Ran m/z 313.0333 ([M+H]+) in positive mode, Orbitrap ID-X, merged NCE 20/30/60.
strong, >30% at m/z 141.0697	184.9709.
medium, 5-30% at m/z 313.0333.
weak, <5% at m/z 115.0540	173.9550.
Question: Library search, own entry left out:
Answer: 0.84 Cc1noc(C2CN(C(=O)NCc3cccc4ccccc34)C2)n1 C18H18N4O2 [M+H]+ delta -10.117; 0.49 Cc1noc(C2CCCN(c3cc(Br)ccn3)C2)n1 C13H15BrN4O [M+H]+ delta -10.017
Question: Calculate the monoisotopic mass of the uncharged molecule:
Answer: 312.0262
Question: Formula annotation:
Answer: C16H13BrN2
Question: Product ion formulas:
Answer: 184.9709 C6H6BrN2+, 141.0697 C11H9+
Question: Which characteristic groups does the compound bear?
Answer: benzene ring, pyridine, aryl bromide
Question: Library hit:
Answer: N-(5-bromo-2-pyridinyl)-N-(1-naphthylmethyl)amine
Question: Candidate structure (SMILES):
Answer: Brc1ccc(NCc2cccc3ccccc23)nc1
